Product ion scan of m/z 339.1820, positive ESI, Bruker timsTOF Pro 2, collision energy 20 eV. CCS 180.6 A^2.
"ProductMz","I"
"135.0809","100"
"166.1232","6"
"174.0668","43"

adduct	[M+H]+
candidate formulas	C16H31FO2S2 (-0.7 ppm), C19H22N4O2 (+1.3 ppm), C14H25F3N4S (-1.4 ppm), C16H28F2O3S (+5.9 ppm); 39 CHNOPSFCl formulas within 10 ppm
formula	C19H22N4O2
smiles	COc1ccc(CN(C)Cc2c(O)nnn2-c2ccccc2)cc1C
name	5-({[(4-methoxy-3-methylphenyl)methyl](methyl)amino}methyl)-1-phenyl-1H-1,2,3-triazol-4-ol
